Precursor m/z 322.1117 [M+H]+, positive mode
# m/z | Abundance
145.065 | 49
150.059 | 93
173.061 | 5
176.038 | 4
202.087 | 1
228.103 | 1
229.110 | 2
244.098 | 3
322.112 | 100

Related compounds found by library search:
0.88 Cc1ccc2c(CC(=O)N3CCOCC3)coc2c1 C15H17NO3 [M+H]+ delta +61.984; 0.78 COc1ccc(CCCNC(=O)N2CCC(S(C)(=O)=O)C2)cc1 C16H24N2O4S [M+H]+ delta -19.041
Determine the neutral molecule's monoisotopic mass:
321.1035
Candidate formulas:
C16H19NO4S (+2.9 ppm), C8H15F4N5O4 (-5.0 ppm), C11H20ClN5O2S (+5.6 ppm), C9H22ClFN3O4P (+7.4 ppm); 52 CHNOPSFCl formulas within 10 ppm
Assigned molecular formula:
C16H19NO4S
Fragmentation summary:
176.038 C6H10NO3S+, 173.061 C11H9O2+, 150.059 C5H12NO2S+, 145.065 C10H9O+
Which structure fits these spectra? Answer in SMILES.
CCS(=O)(=O)C1CN(C(=O)Cc2coc3cc(C)ccc23)C1
Instrument:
Bruker timsTOF Pro 2
Energy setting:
20 eV
Collision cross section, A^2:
176.8
